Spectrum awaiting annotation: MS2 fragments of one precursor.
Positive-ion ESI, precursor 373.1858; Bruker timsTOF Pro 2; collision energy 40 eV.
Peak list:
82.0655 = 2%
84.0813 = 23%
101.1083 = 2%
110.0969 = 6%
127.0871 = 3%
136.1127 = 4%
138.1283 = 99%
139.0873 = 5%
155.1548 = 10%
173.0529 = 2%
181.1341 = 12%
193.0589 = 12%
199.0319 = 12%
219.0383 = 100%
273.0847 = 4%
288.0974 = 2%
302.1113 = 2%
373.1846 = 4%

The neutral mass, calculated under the [M+H]+ assumption, is 373.1858 - 1.0073 = 372.1785 Da.
Formula: C17H23F3N4O2, +3.3 ppm, RDBE 7 (one of 74 candidates at 10 ppm).
Observed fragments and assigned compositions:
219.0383 C8H6F3N2O2+, loss of C9H18N2
199.0319 C8H5F2N2O2+, loss of C9H19FN2
193.0589 C7H8F3N2O+, loss of C10H16N2O
155.1548 C9H19N2+, loss of C8H5F3N2O2
138.1283 C9H16N+, loss of C8H8F3N3O2
110.0969 C7H12N+, loss of C10H12F3N3O2
84.0813 C5H10N+, loss of C12H14F3N3O2; tetrahydropyridinium (piperidine type)
Q: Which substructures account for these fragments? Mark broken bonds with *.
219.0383 *C(=O)Nc1cnc(C(F)(F)F)cc1OC
193.0589 *Nc1cnc(C(F)(F)F)cc1OC
155.1548 *NC1CCN(CC2CC2)CC1
138.1283 *C1CCN(CC2CC2)CC1
Output: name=1-[1-(cyclopropylmethyl)piperidin-4-yl]-3-[4-methoxy-6-(trifluoromethyl)pyridin-3-yl]urea; formula=C17H23F3N4O2; smiles=C(=O)(Nc1cnc(C(F)(F)F)cc1OC)NC1CCN(CC2CC2)CC1
